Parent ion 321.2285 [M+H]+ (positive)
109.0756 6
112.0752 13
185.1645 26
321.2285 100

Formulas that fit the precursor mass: C17H28N4O2 (0.0 ppm), C17H36OS2 (+1.5 ppm), C12H29ClN8 (+2.7 ppm), C14H29FN4O3 (-3.6 ppm), C16H32O6 (+4.2 ppm); 7 CHNOPSFCl formulas within 5 ppm
Chemical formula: C17H28N4O2
Major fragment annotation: 185.1645 C10H21N2O+, 112.0752 C6H10NO+, 109.0756 C6H9N2+
Key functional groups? amide; piperidine; pyrazole
Predicted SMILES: Cc1n[nH]c(C)c1CC(=O)N1CCC(C(=O)NCC(C)C)CC1
Instrument: Orbitrap ID-X
CE: NCE 20%
